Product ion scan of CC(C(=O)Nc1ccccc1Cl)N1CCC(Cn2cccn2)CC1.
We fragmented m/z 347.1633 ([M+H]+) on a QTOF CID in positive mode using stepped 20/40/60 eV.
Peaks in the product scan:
79.055 3 C6H7+
81.071 5 C6H9+
95.074 2 C6H9N+
98.097 5 C6H12N+
124.113 39 C8H14N+
135.092 2 C8H11N2+
149.108 13
154.043 5 C8H9ClN+
192.150 100 C11H18N3+
279.127 55 C15H20ClN2O+
347.164 54 C18H24ClN4O+
